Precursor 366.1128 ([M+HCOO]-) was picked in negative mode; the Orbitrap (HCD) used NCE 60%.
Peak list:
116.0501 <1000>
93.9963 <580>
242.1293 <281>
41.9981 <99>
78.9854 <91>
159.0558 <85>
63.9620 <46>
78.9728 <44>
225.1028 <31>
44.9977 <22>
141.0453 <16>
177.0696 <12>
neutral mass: 321.1147
precursor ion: C16H20N3O5S-
fragments: 242.1293 C14H16N3O-, 116.0501 C8H6N-, 93.9963 CH4NO2S-, 78.9854 CH3O2S-, 41.9981 CNO-
diagnostic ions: 41.9981 = cyanate
formula: C15H19N3O3S
rdbe: 8
groups: amide; sulfonamide; benzene ring; indole; piperidine
smiles: CS(=O)(=O)N1CCCC(NC(=O)c2cc3ccccc3[nH]2)C1
